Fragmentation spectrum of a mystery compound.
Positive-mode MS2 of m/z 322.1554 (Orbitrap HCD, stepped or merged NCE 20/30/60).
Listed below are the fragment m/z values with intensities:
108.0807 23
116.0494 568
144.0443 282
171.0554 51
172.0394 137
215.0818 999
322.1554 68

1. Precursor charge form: [M+H]+
2. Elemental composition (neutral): C19H19N3O2
3. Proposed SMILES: c1ccc2[nH]c(=O)cc(C(=O)NCCN(C)c3ccccc3)c2c1
